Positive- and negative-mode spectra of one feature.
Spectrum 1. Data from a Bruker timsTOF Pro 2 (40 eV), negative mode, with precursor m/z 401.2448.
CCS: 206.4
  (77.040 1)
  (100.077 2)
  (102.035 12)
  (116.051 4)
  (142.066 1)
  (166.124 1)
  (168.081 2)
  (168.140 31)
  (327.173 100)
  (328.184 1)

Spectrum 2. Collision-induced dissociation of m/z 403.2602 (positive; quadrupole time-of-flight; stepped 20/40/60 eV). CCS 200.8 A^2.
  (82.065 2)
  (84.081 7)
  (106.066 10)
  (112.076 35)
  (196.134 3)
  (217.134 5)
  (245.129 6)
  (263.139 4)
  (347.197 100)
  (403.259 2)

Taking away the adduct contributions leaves 402.2521 from 401.2448 as [M-H]-; 402.2529 from 403.2602 as [M+H]+.
Formula	C23H34N2O4
Fragments	from the [M-H]- precursor, 327.173 C19H23N2O3-; 168.140 C10H18NO-; 116.051 C8H6N-; 102.035 C7H4N-
Smiles	CC(C)(C)OC(=O)C(NC(=O)C1CCN(C(=O)C(C)(C)C)CC1)c1ccccc1
